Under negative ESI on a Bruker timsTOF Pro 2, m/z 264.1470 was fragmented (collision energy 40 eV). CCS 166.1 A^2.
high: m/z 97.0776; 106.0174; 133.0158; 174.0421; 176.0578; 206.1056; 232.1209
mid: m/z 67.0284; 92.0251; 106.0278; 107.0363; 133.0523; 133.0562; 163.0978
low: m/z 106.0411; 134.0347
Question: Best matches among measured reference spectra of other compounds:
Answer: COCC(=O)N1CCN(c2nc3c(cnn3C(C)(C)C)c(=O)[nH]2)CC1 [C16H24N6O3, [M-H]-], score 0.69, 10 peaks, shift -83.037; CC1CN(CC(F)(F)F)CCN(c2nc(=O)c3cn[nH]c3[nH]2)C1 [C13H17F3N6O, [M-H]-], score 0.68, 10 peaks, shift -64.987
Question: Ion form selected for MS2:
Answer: [M-H]-
Question: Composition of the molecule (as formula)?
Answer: C12H19N5O2
Question: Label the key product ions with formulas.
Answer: 232.1209 C11H14N5O-; 206.1056 C9H12N5O-; 176.0578 C7H6N5O-; 174.0421 C7H4N5O-; 133.0158 C5HN4O-
Question: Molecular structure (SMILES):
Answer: COCCN(CC(C)C)c1nc(=O)c2cn[nH]c2[nH]1
